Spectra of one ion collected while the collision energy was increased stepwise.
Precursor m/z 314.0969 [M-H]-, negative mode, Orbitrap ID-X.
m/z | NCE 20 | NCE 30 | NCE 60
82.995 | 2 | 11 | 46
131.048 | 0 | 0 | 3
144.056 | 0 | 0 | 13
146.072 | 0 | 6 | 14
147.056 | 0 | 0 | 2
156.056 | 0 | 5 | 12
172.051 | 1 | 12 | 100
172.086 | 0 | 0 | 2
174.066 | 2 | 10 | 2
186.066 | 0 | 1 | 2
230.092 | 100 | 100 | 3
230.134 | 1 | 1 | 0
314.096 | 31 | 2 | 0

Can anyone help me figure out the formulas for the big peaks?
174.066 C9H8N3O-, 172.051 C9H6N3O-, 156.056 C9H6N3-, 146.072 C8H8N3-, 144.056 C8H6N3-, 82.995 C4H3S-
Which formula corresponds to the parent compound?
C16H17N3O2S
Canonical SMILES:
O=C(Cn1c(NCCCO)nc2ccccc21)c1cccs1
